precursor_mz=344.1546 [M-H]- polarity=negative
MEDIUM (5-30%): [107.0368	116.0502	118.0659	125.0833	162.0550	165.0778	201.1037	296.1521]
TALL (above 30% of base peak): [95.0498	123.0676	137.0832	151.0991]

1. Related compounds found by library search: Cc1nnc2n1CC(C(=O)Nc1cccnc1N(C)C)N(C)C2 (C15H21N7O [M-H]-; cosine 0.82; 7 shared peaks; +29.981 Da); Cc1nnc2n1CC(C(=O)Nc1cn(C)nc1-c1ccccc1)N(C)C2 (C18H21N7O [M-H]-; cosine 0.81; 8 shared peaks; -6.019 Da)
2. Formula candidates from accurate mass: C17H23N5OS (-1.3 ppm), C18H29Cl2NO (-2.2 ppm), C13H26ClF2N3O3 (-3.5 ppm); 48 CHNOPSFCl formulas within 10 ppm
3. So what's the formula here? C17H23N5OS
4. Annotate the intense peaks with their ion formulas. 151.0991 C7H11N4-; 137.0832 C6H9N4-; 123.0676 C5H7N4-
5. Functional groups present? amide, tertiary amine, thioether, benzene ring
6. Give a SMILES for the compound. CSCCc1ccccc1NC(=O)C1Cn2c(C)nnc2CN1C
7. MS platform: Bruker timsTOF Pro 2
8. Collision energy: 40 eV
9. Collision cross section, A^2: 183.7
